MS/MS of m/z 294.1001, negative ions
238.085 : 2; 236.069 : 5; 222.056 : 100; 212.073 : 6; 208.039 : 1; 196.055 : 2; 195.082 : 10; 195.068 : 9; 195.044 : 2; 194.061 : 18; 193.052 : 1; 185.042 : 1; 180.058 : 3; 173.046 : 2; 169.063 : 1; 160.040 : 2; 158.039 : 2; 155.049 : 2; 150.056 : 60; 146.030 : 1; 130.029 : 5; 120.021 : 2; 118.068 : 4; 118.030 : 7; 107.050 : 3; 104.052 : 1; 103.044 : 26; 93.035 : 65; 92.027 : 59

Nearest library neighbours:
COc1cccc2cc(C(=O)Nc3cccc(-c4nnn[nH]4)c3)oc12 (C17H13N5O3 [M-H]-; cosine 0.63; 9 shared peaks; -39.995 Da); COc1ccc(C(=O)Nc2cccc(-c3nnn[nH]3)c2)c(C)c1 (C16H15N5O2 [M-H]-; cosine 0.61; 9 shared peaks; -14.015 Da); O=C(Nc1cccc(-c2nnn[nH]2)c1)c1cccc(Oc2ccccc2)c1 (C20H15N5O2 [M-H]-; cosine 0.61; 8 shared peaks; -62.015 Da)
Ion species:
[M-H]-
Formulas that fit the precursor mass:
C15H13N5O2 (+1.5 ppm), C11H18FNO7 (+2.2 ppm), C9H15F2N5O4 (-6.2 ppm), C8H18N5O5P (+9.6 ppm); 29 CHNOPSFCl formulas within 10 ppm
Suggest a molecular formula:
C15H13N5O2
Rings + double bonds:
12
2D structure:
COc1cccc(C(=O)Nc2ccc(-c3nnn[nH]3)cc2)c1
MS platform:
Bruker timsTOF Pro 2
CE:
40 eV
Collision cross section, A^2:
172.9
